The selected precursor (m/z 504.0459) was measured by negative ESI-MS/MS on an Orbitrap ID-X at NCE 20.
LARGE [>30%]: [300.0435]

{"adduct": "[M+Cl]-", "neutral_mass": "469.0766", "candidate_formulas": "C22H19N3O5S2 (-0.2 ppm), C18H22ClF2NO7S (-1.8 ppm), C22H22ClF2NO2S2 (+3.5 ppm), C14H12FN9O9 (+4.9 ppm), C10H20ClF3N9O3PS (-4.9 ppm); 192 CHNOPSFCl formulas within 5 ppm", "formula": "C22H19N3O5S2", "precursor_ion": "C22H19ClN3O5S2-", "class": "Organoheterocyclic compounds / Benzimidazoles", "smiles": "c1ccc(COc2cc(-n3cnc4cc(OC)c(OC)cc43)sc2C#N)c(S(C)(=O)=O)c1"}
